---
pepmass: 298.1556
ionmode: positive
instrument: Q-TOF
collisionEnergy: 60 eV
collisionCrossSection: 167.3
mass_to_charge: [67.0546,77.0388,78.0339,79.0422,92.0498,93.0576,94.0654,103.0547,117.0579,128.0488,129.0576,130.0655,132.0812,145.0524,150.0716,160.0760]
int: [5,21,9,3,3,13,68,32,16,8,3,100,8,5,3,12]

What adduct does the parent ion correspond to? [M+H]+. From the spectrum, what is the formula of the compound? C17H19N3O2. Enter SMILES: COc1cccc2[nH]cc(CC(=O)NCCc3ccc[nH]3)c12.
